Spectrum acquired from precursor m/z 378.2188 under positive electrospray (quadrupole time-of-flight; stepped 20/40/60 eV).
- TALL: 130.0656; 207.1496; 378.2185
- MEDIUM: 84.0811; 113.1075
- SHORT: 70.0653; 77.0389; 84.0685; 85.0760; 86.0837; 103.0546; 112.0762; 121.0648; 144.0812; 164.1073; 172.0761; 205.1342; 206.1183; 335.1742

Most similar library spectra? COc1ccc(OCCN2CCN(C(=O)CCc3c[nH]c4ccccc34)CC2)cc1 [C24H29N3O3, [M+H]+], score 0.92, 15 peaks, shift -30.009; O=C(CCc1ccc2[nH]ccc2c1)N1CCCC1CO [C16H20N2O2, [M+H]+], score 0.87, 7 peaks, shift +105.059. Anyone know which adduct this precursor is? [M+H]+. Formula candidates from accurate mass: C23H27N3O2 (+3.2 ppm), C19H33ClFNO3 (-4.7 ppm), C18H27F4N3O (+6.6 ppm); 42 CHNOPSFCl formulas within 10 ppm. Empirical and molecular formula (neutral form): C23H27N3O2. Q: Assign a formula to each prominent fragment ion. 207.1496 C12H19N2O+, 164.1073 C10H14NO+, 130.0656 C9H8N+, 113.1075 C6H13N2+, 84.0811 C5H10N+. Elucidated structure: O=C(CCc1c[nH]c2ccccc12)N1CCN(CCOc2ccccc2)CC1.
